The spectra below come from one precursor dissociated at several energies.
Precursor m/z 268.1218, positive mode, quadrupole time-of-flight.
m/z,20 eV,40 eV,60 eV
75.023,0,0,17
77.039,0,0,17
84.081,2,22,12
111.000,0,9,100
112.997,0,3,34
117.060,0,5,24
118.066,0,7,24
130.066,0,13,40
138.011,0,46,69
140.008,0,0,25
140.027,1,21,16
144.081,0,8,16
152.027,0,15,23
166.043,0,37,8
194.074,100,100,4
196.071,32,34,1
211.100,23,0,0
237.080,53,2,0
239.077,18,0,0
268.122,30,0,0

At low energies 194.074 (C11H13ClN+) dominates the spectrum; 111.000 (C6H4Cl+) does so at high energies.
{"adduct": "[M+H]+", "fragments": "237.080 C12H14ClN2O+, 211.100 C11H16ClN2+, 194.074 C11H13ClN+, 166.043 C9H9ClN+, 152.027 C8H7ClN+, 144.081 C10H10N+, 140.027 C7H7ClN+, 138.011 C7H5ClN+", "formula": "C13H18ClN3O", "smiles": "Clc1ccccc1N1CCCC(NC(=O)NC)C1"}
